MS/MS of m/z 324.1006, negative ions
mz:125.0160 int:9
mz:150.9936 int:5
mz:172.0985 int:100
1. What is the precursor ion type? [M+Cl]-
2. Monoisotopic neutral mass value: 289.1314
3. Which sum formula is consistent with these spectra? C16H19NO4
4. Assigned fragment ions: 172.0985 C8H14NO3-
5. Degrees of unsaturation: 8
6. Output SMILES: CC(c1cc2ccccc2o1)N(C)C(=O)CCCC(=O)O
7. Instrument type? Bruker timsTOF Pro 2
8. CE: 20 eV
9. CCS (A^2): 182.0
